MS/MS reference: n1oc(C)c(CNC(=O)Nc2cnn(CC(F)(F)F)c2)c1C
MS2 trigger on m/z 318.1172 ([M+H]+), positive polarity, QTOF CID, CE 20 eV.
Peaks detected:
over 30%	98.0603, 192.0386, 318.1178
5 to 30%	110.0603, 153.0659, 209.0649, 221.0649, 283.1188
up to 5%	86.0602, 127.0864
CCS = 170.7
